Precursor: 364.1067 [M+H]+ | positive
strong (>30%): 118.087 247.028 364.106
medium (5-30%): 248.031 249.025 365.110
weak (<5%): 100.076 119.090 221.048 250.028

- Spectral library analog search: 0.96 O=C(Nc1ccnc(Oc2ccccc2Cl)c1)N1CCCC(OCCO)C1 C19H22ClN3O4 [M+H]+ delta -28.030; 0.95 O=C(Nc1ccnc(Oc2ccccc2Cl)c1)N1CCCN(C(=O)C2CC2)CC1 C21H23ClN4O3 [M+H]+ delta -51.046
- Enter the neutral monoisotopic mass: 363.0986
- Provide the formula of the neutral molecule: C17H18ClN3O4
- Give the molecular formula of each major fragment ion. 247.028 C12H8ClN2O2+, 118.087 C5H12NO2+
- What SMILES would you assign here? O=C(Nc1ccnc(Oc2ccccc2Cl)c1)N1CC(O)CC1CO
- Instrument: Bruker timsTOF Pro 2
- Collision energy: 20 eV
- CCS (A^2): 184.1
